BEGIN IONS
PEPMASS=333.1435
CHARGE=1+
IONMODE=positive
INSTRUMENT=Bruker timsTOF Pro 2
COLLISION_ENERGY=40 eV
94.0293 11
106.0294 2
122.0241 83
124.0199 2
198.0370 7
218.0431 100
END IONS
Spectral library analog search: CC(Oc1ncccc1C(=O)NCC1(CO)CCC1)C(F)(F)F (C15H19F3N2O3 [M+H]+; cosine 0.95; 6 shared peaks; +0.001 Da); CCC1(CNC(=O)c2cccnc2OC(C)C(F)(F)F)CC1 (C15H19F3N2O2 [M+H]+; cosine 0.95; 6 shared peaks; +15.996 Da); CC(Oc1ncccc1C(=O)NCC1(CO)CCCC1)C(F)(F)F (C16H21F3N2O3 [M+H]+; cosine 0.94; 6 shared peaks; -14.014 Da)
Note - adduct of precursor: [M+H]+
So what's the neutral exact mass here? 332.1348
Neutral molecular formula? C15H19F3N2O3
What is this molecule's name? N-[(1-methoxycyclobutyl)methyl]-2-[(1,1,1-trifluoropropan-2-yl)oxy]pyridine-3-carboxamide
Top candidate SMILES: COC1(CNC(=O)c2cccnc2OC(C)C(F)(F)F)CCC1
